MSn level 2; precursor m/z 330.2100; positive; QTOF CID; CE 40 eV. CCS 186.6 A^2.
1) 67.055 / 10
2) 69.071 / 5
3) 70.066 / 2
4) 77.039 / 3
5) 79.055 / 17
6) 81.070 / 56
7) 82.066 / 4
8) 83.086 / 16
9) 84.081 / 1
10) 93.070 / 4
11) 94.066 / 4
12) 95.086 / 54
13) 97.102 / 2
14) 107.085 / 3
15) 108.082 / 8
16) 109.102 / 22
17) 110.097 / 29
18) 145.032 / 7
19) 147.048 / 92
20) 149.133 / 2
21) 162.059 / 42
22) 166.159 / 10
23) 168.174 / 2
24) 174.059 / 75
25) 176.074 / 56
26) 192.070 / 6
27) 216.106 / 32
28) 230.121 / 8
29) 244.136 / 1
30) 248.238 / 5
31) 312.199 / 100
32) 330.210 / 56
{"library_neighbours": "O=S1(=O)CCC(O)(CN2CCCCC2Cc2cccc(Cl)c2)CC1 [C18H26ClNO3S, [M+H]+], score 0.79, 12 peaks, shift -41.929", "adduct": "[M+H]+", "candidate_formulas": "C17H31NO3S (+0.8 ppm), C14H29F2NO5 (+4.1 ppm), C14H30ClF2N3O (-5.5 ppm), C17H28FNO4 (+7.6 ppm); 14 CHNOPSFCl formulas within 10 ppm", "formula": "C17H31NO3S", "fragments": "312.199 C17H30NO2S+, 216.106 C10H18NO2S+, 176.074 C7H14NO2S+, 174.059 C7H12NO2S+, 162.059 C6H12NO2S+, 147.048 C6H11O2S+, 95.086 C7H11+, 81.070 C6H9+", "neutral_losses": "H2O (water) to 312.199", "rdbe": "3", "smiles": "O=S1(=O)CCC(O)(CN2CCCC2CCC2CCCC2)CC1"}
